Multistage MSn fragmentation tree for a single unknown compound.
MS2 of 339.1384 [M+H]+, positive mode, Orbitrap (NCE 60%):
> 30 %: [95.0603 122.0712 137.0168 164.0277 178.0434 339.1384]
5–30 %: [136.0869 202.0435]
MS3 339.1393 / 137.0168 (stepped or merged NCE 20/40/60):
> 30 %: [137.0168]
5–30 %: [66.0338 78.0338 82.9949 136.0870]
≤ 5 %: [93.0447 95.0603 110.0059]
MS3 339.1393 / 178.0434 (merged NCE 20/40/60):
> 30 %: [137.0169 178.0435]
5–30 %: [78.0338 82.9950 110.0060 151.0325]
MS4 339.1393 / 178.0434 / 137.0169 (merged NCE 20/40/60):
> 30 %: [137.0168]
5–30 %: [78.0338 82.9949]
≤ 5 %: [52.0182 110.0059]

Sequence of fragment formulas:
C17H19N6S+, minus C11H14N4 gives C6H5N2S+
C17H19N6S+, minus C9H11N3 gives C8H8N3S+, minus C2H3N gives C6H5N2S+
1. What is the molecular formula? C17H18N6S
2. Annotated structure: Cc1cncnc1N1CC2CN(c3nc4cnccc4s3)CC2C1
